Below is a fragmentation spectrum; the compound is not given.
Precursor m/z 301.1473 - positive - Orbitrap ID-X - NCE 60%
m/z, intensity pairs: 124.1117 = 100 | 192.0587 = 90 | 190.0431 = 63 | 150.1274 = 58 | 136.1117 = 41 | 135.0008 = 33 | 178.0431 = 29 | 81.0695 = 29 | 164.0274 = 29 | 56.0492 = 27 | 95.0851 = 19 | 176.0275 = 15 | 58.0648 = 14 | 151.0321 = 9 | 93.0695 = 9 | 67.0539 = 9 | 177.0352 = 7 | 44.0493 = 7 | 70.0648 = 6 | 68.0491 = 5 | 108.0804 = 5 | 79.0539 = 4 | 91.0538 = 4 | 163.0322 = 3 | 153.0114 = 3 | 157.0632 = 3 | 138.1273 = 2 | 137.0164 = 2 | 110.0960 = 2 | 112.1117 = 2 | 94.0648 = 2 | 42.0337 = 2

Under [M+H]+, neutral M equals 301.1473 - 1.0073 = 300.1400 Da.
Filtering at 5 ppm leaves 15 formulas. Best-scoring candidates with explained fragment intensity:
C15H22ClFN2O -1.5 ppm, 97%
C18H21ClN2 +2.3 ppm, 55%
C16H20N4S -2.8 ppm, 100%
C10H19F3N4O3 -3.0 ppm, 77%
C11H23F2N2O3P -4.7 ppm, 72%
Fragment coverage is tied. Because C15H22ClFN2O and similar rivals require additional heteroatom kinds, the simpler C16H20N4S is chosen (-2.8 ppm; RDBE 9).
Breaking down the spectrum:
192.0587 C9H10N3S+, loss of C7H11N
190.0431 C9H8N3S+, loss of C7H13N
178.0431 C8H8N3S+, loss of C8H13N
150.1274 C10H16N+, loss of C6H5N3S
136.1117 C9H14N+, loss of C7H7N3S
135.0008 C6H3N2S+, loss of C10H18N2
124.1117 C8H14N+, loss of C8H7N3S
Cleaved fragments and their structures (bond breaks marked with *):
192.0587 *C1CN(c2ncnc3sccc23)C1
190.0431 *C1CN(c2ncnc3sccc23)C1
178.0431 *CN(C*)c1ncnc2sccc12
150.1274 *CC(C*)N1CC2CCCC2C1
These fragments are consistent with 3-{octahydrocyclopenta[c]pyrrol-2-yl}-1-{thieno[2,3-d]pyrimidin-4-yl}azetidine, C16H20N4S (c1nc(N2CC(N3CC4CCCC4C3)C2)c2ccsc2n1).
